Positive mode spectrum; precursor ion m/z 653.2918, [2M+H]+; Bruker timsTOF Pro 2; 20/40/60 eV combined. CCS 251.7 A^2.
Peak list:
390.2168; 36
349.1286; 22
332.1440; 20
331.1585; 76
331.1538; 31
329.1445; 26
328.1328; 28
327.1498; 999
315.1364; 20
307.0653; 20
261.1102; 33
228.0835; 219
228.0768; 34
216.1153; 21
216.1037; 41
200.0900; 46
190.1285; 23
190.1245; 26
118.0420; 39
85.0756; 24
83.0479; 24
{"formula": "C19H19FN2O2", "smiles": "CC1CC1C(=O)NCc1ccc(C(=O)Nc2ccc(F)cc2)cc1"}
